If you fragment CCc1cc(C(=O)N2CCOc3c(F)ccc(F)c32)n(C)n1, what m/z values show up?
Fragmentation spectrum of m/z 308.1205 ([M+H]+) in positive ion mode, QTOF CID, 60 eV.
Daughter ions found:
<peaks>
81.045 305 "C4H5N2+"
95.030 274
101.020 874 "C5H3F2+"
109.009 431
109.077 758
122.041 260
129.015 211 "C6H3F2O+"
137.072 433
142.047 190 "C7H6F2N+"
143.031 251 "C7H5F2O+"
156.026 1000 "C7H4F2NO+"
170.042 349 "C8H6F2NO+"
</peaks>
